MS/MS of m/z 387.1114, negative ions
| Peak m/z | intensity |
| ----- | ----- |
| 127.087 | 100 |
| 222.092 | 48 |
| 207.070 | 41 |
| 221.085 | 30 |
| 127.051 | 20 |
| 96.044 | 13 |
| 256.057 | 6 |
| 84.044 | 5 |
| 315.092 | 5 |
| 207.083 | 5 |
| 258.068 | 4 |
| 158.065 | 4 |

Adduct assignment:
[M-H]-
Anyone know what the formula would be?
C20H21ClN2O4
Fragmentation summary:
222.092 C15H12NO-, 221.085 C12H14ClN2-, 127.087 C6H11N2O-, 127.051 C5H7N2O2-, 96.044 C5H6NO-
Substructures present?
carboxylic acid, amide, benzene ring, aryl chloride
Which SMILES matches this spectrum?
CC(=O)NCCN(C(=O)c1cc(-c2ccccc2)ccc1Cl)C(C)C(=O)O
Instrument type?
Bruker timsTOF Pro 2
CE:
40 eV
Collision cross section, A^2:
190.2
